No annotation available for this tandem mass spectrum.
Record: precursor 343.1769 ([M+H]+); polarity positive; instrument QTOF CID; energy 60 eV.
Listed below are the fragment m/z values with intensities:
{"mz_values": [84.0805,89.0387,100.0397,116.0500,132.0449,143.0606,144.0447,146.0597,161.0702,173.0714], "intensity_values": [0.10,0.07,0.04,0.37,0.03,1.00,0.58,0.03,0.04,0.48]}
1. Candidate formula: C18H22N4O3
2. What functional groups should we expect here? amide, benzene ring, piperidine, pyrimidine
3. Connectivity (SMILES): Cc1cccc2c(=O)n(CC(=O)N3CCCCC3CC(N)=O)cnc12
